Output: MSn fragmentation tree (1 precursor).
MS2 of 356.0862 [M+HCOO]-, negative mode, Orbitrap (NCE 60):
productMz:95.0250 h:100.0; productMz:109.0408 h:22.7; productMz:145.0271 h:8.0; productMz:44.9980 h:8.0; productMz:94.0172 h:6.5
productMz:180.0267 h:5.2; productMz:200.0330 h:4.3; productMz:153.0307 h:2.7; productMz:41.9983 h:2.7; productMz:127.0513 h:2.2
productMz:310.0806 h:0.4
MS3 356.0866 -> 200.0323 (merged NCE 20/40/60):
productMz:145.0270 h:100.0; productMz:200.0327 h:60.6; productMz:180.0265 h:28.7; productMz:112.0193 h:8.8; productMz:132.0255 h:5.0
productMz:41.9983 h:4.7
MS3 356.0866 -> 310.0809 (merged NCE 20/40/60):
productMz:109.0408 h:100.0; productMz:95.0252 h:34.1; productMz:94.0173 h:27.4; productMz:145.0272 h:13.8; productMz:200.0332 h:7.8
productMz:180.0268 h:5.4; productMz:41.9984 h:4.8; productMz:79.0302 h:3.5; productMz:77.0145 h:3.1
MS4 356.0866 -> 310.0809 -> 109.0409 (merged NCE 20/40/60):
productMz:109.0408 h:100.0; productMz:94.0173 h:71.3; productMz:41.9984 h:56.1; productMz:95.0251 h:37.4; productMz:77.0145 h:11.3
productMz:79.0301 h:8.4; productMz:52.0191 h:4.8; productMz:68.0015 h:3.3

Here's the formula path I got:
C15H13F3N3O4- -(C6H8N2O3)-> C9H5F3NO-
C15H13F3N3O4- -(CH2O2)-> C14H11F3N3O2- -(C9H6F3NO)-> C5H5N2O-
Formula: C14H12F3N3O2
Smiles: COc1ncc(C(=O)NCc2ccc(C(F)(F)F)cc2)cn1
Name: 2-METHOXY-N-{[4-(TRIFLUOROMETHYL)PHENYL]METHYL}PYRIMIDINE-5-CARBOXAMIDE
